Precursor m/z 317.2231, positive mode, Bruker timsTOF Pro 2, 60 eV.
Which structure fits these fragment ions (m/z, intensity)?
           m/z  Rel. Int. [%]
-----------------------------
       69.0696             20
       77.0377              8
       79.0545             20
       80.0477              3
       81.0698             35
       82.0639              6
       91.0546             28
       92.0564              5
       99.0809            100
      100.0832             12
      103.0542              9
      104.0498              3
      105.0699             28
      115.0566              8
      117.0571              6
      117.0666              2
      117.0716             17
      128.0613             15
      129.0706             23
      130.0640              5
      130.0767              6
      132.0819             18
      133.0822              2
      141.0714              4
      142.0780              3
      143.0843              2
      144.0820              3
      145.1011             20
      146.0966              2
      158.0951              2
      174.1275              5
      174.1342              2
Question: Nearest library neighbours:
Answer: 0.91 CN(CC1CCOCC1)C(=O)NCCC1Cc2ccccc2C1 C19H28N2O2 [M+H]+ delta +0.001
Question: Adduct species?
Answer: [M+H]+
Question: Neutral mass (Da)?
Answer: 316.2151
Question: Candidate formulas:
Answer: C19H28N2O2 (+2.4 ppm), C18H33ClO2 (-3.4 ppm), C9H26F2N8O2 (+3.6 ppm), C14H26F2N6 (-9.1 ppm); 12 CHNOPSFCl formulas within 10 ppm
Question: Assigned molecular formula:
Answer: C19H28N2O2
Question: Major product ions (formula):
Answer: 105.0699 C8H9+, 99.0809 C6H11O+, 81.0698 C6H9+
Question: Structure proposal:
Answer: C1CC(CN)(c2ccccc2)CCN1C(=O)C1(C)CCCOC1
Question: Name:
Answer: 1-[1-(3-methyloxane-3-carbonyl)-4-phenylpiperidin-4-yl]methanamine
